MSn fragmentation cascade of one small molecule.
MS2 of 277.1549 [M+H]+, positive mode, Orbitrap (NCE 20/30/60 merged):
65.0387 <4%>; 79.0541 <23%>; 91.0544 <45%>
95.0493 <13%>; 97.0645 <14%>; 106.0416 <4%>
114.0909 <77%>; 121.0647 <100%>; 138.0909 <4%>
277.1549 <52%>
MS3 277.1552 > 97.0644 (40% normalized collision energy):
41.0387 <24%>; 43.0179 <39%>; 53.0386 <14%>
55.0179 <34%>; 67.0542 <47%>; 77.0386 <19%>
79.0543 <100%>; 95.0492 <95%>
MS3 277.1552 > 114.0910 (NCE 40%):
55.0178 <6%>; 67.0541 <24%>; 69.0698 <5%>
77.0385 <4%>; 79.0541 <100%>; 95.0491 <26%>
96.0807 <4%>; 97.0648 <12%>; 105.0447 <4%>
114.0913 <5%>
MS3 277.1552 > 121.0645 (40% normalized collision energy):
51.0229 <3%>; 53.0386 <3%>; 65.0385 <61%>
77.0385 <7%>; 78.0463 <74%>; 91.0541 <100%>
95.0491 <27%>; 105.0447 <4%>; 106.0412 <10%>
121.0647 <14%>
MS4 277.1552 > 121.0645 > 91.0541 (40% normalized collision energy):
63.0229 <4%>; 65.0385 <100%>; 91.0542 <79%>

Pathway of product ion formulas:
C15H21N2O3+ -(C9H12N2O2)-> C6H9O+
C15H21N2O3+ -(C9H9NO2)-> C6H12NO+
C15H21N2O3+ -(C7H12N2O2)-> C8H9O+ -(CH2O)-> C7H7+
formula: C15H20N2O3
smiles: COc1cccc(CNC(=O)NC2CC3CCC2O3)c1
name: 1-[(3-methoxyphenyl)methyl]-3-{7-oxabicyclo[2.2.1]heptan-2-yl}urea
